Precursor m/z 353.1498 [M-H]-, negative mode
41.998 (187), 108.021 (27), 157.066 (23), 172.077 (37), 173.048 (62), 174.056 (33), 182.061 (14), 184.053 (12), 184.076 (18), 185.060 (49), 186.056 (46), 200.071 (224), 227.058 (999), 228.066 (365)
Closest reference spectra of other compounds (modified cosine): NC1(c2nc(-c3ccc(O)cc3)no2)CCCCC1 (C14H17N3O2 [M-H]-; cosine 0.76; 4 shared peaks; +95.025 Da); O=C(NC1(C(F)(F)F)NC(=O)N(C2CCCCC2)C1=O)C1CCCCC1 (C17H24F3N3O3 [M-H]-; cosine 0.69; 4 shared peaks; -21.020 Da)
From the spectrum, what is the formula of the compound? C20H22N2O4
Label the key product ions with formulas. 228.066 C13H10NO3-, 227.058 C13H9NO3-, 200.071 C12H10NO2-, 173.048 C10H7NO2-, 41.998 CNO-
Structural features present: amide, phenol, carbamate, benzene ring
SMILES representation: NC(=O)c1cccc(-c2cc(OC(=O)NC3CCCCC3)ccc2O)c1
Which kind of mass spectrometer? Orbitrap ID-X
Which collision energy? NCE 45
